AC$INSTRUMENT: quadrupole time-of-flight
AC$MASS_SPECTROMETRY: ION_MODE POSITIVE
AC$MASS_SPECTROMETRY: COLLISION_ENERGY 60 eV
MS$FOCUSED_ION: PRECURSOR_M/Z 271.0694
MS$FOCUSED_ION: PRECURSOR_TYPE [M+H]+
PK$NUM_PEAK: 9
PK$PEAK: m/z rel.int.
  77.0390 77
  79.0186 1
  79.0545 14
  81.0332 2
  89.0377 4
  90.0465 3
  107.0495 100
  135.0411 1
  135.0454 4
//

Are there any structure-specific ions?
77.0390 = phenyl
Identify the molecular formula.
C12H9F3N2O2
IHD?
8
Exam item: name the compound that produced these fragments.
4-{[3-(trifluoromethyl)-1H-pyrazol-1-yl]methyl}benzoic acid
Structure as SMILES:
O=C(O)c1ccc(Cn2ccc(C(F)(F)F)n2)cc1
